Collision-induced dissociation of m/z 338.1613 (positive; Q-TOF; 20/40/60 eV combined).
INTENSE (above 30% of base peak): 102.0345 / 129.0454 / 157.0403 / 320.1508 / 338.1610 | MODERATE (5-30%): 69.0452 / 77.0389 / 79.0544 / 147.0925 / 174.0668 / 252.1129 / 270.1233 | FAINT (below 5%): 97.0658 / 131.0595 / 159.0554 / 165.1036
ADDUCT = [M+H]+
NEUTRAL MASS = 337.1539
FORMULA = C18H19N5O2
FRAGMENTS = 320.1508 C18H18N5O+; 157.0403 C9H5N2O+; 129.0454 C8H5N2+
SMILES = O=C(NC1CC(Cn2cccn2)CC1O)c1cnc2cccnc2c1
